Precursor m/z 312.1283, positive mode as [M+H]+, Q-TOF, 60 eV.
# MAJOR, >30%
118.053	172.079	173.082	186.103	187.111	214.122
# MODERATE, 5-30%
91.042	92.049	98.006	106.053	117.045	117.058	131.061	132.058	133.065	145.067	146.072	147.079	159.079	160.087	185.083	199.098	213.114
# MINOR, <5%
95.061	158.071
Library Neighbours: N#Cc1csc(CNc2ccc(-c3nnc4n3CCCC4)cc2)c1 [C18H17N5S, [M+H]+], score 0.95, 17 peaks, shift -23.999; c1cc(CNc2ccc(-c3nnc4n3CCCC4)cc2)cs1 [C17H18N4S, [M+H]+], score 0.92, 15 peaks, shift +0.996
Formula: C16H17N5S
Precursor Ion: C16H18N5S+
Fragments: 214.122 C12H14N4+, 187.111 C11H13N3+, 186.103 C11H12N3+
Smiles: c1nscc1CNc1ccc(-c2nnc3n2CCCC3)cc1
